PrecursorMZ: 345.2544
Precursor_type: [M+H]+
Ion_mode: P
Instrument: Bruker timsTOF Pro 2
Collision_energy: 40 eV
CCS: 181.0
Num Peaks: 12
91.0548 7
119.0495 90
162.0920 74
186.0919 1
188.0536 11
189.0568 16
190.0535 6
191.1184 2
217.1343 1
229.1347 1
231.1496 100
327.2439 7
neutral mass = 344.2464
precursor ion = C21H33N2O2+
fragments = 231.1496 C14H19N2O+, 162.0920 C10H12NO+, 119.0495 C8H7O+
diagnostic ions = 91.0548 = benzyl/tropylium
formula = C21H32N2O2
rdbe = 7
groups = amide, alcohol, tertiary amine, benzene ring, pyrrolidine
smiles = CN(C)C(=O)c1cccc(CN2CCCC2C2CCCCC2(C)O)c1
